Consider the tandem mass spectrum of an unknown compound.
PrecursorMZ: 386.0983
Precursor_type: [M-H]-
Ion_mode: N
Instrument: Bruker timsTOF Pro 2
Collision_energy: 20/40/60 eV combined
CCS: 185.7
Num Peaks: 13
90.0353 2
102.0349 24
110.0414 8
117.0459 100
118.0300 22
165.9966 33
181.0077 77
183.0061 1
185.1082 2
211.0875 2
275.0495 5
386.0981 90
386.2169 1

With [M-H]- as the ion type, we get M = 386.0983 + 1.0073 = 387.1056.
Mass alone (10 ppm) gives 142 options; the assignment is C19H18FN3O3S, error +0.7 ppm, RDBE 12.
Fragment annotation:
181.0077 C7H5N2O2S-, loss of C12H12FNO
165.9966 C7H4NO2S-, loss of C12H13FN2O
118.0300 C7H4NO-, loss of C12H13FN2O2S
110.0414 C6H5FN-, loss of C13H12N2O3S
102.0349 C7H4N-, loss of C12H13FN2O3S
Observed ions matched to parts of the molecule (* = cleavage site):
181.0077 *N(*)S(=O)(=O)c1ccc(C#N)cc1
165.9966 *S(=O)(=O)c1ccc(C#N)cc1
118.0300 *C(=O)Nc1ccc(*)cc1
110.0414 *Nc1ccc(F)cc1
Formula C19H18FN3O3S - structure N#Cc1ccc(S(=O)(=O)N2CCC(C(=O)Nc3ccc(F)cc3)CC2)cc1.
